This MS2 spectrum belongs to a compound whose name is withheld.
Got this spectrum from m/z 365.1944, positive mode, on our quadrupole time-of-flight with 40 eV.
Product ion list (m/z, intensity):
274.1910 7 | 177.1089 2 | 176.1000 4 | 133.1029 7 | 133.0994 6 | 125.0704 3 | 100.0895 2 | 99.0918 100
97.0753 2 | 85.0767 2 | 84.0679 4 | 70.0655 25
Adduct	[M+Na]+
Formula	C19H26N4O2
Smiles	N1(Cc2ccon2)CCN(C(=O)NCCc2cc(C)cc(C)c2)CC1
